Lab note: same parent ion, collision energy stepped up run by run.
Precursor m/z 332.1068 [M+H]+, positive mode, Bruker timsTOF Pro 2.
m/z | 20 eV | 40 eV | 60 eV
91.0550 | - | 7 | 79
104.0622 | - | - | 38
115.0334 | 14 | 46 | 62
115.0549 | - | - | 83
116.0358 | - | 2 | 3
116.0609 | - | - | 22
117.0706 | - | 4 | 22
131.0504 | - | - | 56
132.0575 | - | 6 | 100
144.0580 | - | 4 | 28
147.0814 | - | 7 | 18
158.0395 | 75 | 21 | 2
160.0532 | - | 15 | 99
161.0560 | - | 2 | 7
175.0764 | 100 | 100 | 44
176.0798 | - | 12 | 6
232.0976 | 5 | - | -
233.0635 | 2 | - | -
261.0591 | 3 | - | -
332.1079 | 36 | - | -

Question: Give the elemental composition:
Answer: C16H17N3O3S
Question: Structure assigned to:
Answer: 4-ethyl-N-[1-(7-methoxy-1-benzofuran-2-yl)ethyl]-1,2,3-thiadiazole-5-carboxamide
Question: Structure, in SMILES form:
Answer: CCc1nnsc1C(=O)NC(C)c1cc2cccc(OC)c2o1
